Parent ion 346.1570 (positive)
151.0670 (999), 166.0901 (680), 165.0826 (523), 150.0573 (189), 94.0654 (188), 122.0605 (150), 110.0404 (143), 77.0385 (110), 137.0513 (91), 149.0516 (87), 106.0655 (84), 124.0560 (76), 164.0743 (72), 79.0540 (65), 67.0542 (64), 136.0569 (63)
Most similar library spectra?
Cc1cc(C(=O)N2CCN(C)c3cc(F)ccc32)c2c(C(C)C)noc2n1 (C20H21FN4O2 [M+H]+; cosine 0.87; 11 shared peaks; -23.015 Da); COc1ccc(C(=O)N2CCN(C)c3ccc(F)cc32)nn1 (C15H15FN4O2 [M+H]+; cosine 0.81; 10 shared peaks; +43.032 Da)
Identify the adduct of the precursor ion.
[M+H]+
Best-fit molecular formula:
C18H20FN3O3
Which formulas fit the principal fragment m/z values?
166.0901 C9H11FN2+; 165.0826 C9H10FN2+; 151.0670 C8H8FN2+; 137.0513 C7H6FN2+; 122.0605 C7H8NO+; 110.0404 C6H5FN+; 94.0654 C6H8N+; 77.0385 C6H5+
Index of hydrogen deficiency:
10
Does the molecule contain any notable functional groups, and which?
amide, aniline nitrogen, benzene ring, aryl fluoride
Tentative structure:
CN1CCN(C(=O)c2coc(C3CCOCC3)n2)c2cc(F)ccc21
Instrument:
Bruker timsTOF Pro 2
Collision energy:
60 eV
CCS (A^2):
181.9
